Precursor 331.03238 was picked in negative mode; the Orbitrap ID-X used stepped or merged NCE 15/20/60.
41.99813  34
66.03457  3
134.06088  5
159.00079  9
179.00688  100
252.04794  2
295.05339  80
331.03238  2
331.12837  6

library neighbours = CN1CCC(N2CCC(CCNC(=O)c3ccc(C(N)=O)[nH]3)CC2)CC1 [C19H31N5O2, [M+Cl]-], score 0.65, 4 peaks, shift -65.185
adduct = [M+Cl]-
neutral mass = 296.0620
formula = C10H11F3N2O5
precursor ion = C10H11ClF3N2O5-
class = Pyrimidine nucleosides / Pyrimidine 2-deoxyribonucleosides
smiles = O=c1[nH]c(=O)n(C2CC(O)C(CO)O2)cc1C(F)(F)F
name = Trifluridine
